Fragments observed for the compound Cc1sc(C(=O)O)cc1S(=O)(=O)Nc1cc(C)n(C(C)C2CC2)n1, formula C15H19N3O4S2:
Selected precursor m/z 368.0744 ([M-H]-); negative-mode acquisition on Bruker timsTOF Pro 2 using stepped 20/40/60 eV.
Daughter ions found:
97.0122;13 C5H5S-, 139.0651;6, 160.9743;22 C5H5O2S2-, 175.9856;7 C5H6NO2S2-, 255.0156;7, 256.0223;20 C9H10N3O2S2-, 324.0840;100 C14H18N3O2S2-
Ion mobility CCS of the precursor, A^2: 259.8
